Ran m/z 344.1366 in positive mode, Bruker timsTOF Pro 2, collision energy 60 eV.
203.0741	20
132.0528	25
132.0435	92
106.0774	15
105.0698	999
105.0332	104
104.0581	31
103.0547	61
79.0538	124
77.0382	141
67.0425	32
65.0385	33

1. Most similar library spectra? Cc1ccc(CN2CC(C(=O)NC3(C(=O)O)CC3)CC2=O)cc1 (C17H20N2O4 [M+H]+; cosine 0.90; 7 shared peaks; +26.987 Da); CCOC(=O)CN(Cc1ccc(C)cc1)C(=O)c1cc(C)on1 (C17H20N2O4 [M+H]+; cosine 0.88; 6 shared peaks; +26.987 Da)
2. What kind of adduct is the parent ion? [M+Na]+
3. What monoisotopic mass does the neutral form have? 321.1477
4. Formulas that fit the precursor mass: C19H19N3O2 (-1.1 ppm), C8H22ClF2N7O2 (-5.5 ppm), C13H24ClN3O4 (+5.7 ppm), C12H24N3O5P (+6.3 ppm); 34 CHNOPSFCl formulas within 10 ppm
5. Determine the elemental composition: C19H19N3O2
6. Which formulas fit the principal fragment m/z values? 132.0435 C8H6NO+; 105.0698 C8H9+; 105.0332 C7H5O+; 103.0547 C8H7+; 79.0538 C6H7+; 77.0382 C6H5+
7. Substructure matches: amide, aniline nitrogen, benzene ring
8. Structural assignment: Cc1ccc(CNC(=O)c2ccccc2NCc2ccon2)cc1
